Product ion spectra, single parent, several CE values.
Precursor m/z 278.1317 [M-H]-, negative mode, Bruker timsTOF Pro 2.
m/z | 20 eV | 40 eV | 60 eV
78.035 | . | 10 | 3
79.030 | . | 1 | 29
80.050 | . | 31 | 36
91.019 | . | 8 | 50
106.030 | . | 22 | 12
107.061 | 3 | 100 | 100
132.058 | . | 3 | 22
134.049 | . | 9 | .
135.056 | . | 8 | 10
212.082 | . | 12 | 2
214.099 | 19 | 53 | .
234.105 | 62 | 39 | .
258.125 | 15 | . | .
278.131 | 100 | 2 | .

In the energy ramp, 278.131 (C14H17FN3O2-) starts as the base peak and 107.061 (C6H7N2-) ends as it.
{"fragments": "258.125 C14H16N3O2-, 234.105 C12H13FN3O-, 214.099 C12H12N3O-, 212.082 C12H10N3O-, 107.061 C6H7N2-, 106.030 C6H4NO-, 91.019 C6H3O-, 80.050 C5H6N-", "formula": "C14H18FN3O2", "smiles": "CC1Cc2c(C(=O)N3CCC=C(F)C3)n[nH]c2C(C)O1", "name": "rac-1-[(5R,7S)-5,7-dimethyl-1H,4H,5H,7H-pyrano[3,4-c]pyrazole-3-carbonyl]-5-fluoro-1,2,3,6-tetrahydropyridine"}
